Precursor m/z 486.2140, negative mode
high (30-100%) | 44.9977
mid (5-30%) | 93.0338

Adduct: [M+HCOO]-
Formula: C26H27N5O2
Smiles: OC(COc1ccccc1)CN1CCN(c2nc(-c3cccnc3)nc3ccccc23)CC1
Instrument: Orbitrap ID-X
Collision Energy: 60% (normalized)
